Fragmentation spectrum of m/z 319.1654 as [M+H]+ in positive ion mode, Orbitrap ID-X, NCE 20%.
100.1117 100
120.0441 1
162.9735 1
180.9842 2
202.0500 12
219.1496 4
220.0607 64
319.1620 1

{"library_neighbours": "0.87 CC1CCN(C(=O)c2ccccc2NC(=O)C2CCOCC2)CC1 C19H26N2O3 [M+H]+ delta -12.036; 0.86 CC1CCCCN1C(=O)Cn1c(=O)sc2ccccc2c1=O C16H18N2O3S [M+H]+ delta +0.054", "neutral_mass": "318.1580", "formula": "C17H22N2O4", "fragments": "220.0607 C11H10NO4+, 202.0500 C11H8NO3+, 100.1117 C6H14N+", "groups": "carboxylic acid, amide, benzene ring", "smiles": "O=C(O)CCC(=O)Nc1ccccc1C(=O)N1CCCCCC1", "name": "4-[2-(1-azepanylcarbonyl)anilino]-4-oxobutanoic acid"}
